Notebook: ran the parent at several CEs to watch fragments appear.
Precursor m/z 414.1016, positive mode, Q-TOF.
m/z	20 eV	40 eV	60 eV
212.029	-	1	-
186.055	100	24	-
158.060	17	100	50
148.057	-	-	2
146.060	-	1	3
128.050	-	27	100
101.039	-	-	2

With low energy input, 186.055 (C11H8NO2+) is the prominent product ion; with high energy input, 128.050 (C9H6N+) is.
adduct	[M+H]+
formula	C21H17ClFN3O3
smiles	O=C(Cn1ccc2ccccc2c1=O)NC1CC(=O)N(c2ccc(Cl)c(F)c2)C1
